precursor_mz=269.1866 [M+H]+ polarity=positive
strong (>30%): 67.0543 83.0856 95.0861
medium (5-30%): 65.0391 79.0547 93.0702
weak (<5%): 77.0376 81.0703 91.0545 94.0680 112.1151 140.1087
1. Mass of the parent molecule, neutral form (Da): 268.1787
2. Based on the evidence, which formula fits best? C14H24N2O3
3. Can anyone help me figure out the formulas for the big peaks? 95.0861 C7H11+, 93.0702 C7H9+, 83.0856 C6H11+, 79.0547 C6H7+, 67.0543 C5H7+
4. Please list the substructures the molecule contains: ester, methoxy, urea
5. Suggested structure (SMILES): C=CC(C)NC(=O)NCC1(C(=O)OC)CCCCC1
6. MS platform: Bruker timsTOF Pro 2
7. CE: 60 eV
8. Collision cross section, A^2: 161.0
